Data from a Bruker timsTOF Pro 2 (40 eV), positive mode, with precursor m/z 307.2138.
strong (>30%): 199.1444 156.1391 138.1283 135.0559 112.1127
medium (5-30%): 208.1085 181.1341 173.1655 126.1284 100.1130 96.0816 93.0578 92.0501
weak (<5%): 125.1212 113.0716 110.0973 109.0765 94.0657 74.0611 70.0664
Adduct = [M+H]+
Formula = C16H26N4O2
Smiles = CC1CCN(CC(O)CNC(=O)NCc2ccncc2)CC1
